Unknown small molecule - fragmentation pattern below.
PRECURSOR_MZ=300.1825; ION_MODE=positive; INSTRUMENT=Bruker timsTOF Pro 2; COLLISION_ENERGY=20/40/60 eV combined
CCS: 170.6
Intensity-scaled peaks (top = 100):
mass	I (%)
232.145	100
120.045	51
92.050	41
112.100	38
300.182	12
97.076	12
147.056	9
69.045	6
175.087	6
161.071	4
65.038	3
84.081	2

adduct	[M+H]+
formula	C16H21N5O
smiles	CCN1CCN(C(=O)c2ccc(C)nc2)CC1c1ncc[nH]1
